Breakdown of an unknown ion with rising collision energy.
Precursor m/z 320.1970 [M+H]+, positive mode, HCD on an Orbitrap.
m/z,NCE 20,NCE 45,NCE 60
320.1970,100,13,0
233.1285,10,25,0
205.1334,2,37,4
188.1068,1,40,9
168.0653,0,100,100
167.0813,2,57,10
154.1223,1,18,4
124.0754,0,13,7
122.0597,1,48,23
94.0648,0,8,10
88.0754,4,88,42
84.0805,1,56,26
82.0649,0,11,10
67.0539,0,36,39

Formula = C17H25N3O3
Smiles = O=C(NCC1(N2CCOCC2)CCC1)c1noc2c1CCCC2
